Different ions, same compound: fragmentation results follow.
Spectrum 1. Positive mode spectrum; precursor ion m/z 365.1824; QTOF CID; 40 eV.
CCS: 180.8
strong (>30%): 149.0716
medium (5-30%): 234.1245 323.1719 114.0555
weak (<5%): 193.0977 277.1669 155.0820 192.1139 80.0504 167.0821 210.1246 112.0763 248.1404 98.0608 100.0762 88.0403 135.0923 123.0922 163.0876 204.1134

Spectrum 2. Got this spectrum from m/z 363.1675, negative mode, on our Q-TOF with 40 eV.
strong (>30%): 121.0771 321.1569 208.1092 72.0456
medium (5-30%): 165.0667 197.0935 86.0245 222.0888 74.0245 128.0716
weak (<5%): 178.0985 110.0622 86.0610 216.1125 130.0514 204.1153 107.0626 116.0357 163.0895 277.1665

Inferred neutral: 364.1751 from 365.1824 as [M+H]+, 364.1748 from 363.1675 as [M-H]-
Neutral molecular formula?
C17H24N4O5
Major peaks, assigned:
from the [M-H]- precursor, 321.1569 C15H21N4O4-, 208.1092 C10H14N3O2-, 165.0667 C8H9N2O2-, 121.0771 C7H9N2-, 72.0456 C3H6NO-
Molecular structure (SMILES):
CC(=O)N(CC(=O)O)CC1CN(C(=O)c2cc(C3CC3)n(C)n2)CCO1
